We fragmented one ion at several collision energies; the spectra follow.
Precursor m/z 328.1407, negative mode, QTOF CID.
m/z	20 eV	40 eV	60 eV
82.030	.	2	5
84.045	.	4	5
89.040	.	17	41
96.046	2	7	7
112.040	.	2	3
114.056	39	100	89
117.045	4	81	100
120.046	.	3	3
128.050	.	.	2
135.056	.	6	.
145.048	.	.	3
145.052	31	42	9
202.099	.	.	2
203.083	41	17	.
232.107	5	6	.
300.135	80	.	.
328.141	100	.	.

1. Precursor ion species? [M-H]-
2. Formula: C16H19N5O3
3. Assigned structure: O=C(O)C1CCN(C(=O)CCCn2nnc(-c3ccccc3)n2)C1
